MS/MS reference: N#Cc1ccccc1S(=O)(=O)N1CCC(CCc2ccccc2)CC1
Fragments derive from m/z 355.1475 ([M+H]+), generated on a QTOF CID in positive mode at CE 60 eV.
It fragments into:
+++ 30-100% | 84.0809 [C5H10N+]
++ 5-30% | 70.0651 [C4H8N+] 82.0651 [C5H8N+] 91.0544 [C7H7+] 98.0963 [C6H12N+] 102.0339 [C7H4N+] 117.0696 [C9H9+] 188.1443 [C13H18N+]
CCS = 184.5
